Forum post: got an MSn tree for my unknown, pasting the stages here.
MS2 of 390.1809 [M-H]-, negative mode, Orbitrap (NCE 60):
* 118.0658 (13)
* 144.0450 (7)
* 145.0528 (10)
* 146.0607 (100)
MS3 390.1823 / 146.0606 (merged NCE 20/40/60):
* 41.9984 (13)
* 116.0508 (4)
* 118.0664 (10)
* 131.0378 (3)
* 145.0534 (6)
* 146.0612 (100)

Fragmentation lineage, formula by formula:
C23H24N3O3-, minus C14H16N2O2 gives C9H8NO-
{"formula": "C23H25N3O3", "smiles": "c1(CC(=O)NC2CCN(C(=O)c3ccc(C)cc3)CC2)ccc2c(c1)NC(=O)C2"}
